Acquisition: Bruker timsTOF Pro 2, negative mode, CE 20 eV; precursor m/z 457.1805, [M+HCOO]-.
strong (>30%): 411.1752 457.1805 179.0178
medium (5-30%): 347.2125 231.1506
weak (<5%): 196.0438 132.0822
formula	C23H28N2O3S
smiles	O=C(NCC1CS(=O)(=O)c2ccccc21)NC1CCCC(c2ccccc2)CC1
